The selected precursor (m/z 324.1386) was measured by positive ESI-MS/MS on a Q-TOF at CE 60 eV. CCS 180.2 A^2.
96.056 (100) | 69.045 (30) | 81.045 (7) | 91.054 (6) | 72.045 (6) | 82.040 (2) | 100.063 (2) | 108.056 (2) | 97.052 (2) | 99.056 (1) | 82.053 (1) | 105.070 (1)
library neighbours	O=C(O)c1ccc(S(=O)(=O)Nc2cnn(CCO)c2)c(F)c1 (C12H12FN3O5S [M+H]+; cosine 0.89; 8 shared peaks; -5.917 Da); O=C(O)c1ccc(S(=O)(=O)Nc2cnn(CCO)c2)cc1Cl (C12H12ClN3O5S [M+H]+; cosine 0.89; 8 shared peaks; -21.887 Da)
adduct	[M+H]+
candidate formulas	C12H19F6NO2 (-2.1 ppm), C15H21N3O3S (+3.0 ppm), C14H23ClFNO4 (+4.2 ppm), C10H19F2N7OS (-8.2 ppm); 42 CHNOPSFCl formulas within 10 ppm
formula	C15H21N3O3S
fragments	96.056 C4H6N3+; 81.045 C4H5N2+; 69.045 C3H5N2+
name	2-tert-butyl-N-[1-(2-hydroxyethyl)-1H-pyrazol-4-yl]benzene-1-sulfonamide
smiles	CC(C)(C)c1ccccc1S(=O)(=O)Nc1cnn(CCO)c1
